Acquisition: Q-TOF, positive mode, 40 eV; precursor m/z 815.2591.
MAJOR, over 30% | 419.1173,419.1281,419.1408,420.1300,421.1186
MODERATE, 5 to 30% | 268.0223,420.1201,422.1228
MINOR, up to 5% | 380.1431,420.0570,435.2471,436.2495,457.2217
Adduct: [2M+Na]+
Formula: C18H24N2O6S
Rdbe: 8
